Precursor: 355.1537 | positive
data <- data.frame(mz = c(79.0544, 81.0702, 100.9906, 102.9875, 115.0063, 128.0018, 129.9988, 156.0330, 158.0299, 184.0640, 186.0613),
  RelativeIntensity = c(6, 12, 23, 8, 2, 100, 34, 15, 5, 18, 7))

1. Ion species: [M+H]+
2. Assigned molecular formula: C16H23ClN4O3
3. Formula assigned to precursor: C16H24ClN4O3+
4. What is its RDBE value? 7
5. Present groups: carboxylic acid; amide; pyrimidine; aryl chloride
6. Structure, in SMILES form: CCN(CC)c1ncc(Cl)c(C(=O)NC2(C(=O)O)CCCCC2)n1
7. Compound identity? 1-[5-chloro-2-(diethylamino)pyrimidine-4-amido]cyclohexane-1-carboxylic acid
8. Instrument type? Bruker timsTOF Pro 2
9. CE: 60 eV
10. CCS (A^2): 184.6
